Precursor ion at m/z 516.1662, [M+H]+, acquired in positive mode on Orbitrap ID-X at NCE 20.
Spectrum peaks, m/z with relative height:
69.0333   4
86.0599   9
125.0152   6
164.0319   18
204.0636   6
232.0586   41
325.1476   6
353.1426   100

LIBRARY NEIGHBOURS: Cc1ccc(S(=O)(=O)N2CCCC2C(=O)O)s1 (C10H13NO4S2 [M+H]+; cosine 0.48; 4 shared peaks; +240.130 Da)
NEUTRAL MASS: 515.1587
CANDIDATE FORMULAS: C27H25ClF3N3O2 (+0.4 ppm), C17H32Cl2FN9S2 (+1.2 ppm), C24H29Cl2F6N (+1.6 ppm), C13H25F4N7O10 (-1.9 ppm), C26H30Cl2F3NO2 (-3.2 ppm); 205 CHNOPSFCl formulas within 5 ppm
FORMULA: C27H25ClF3N3O2
DIAGNOSTIC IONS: 125.0152 = chlorobenzyl
CLASS: Phenylpropanoids and polyketides > Stilbenes
SMILES: CC(NC(=O)C(C)(C)Oc1ccc(C(F)(F)F)cn1)C(Cc1ccc(Cl)cc1)c1cccc(C#N)c1
